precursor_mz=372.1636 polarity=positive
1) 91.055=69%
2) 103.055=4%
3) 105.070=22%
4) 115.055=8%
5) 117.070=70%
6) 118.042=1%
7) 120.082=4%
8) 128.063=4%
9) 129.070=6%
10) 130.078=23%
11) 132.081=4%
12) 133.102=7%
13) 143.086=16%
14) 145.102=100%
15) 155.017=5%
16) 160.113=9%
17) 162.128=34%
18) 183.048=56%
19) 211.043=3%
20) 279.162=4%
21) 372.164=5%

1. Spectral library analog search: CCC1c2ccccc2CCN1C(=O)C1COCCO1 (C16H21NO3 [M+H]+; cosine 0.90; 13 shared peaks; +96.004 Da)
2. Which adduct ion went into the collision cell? [M+H]+
3. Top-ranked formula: C21H25NO3S
4. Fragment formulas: 183.048 C9H11O2S+; 162.128 C11H16N+; 145.102 C11H13+; 143.086 C11H11+; 130.078 C10H10+; 117.070 C9H9+; 105.070 C8H9+; 91.055 C7H7+
5. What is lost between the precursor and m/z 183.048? C12H15NO
6. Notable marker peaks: 91.055 = benzyl/tropylium
7. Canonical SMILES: CCC1Cc2ccccc2CN1C(=O)Cc1cccc(S(=O)(=O)CC)c1
8. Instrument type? Bruker timsTOF Pro 2
9. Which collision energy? 40 eV
10. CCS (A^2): 194.6
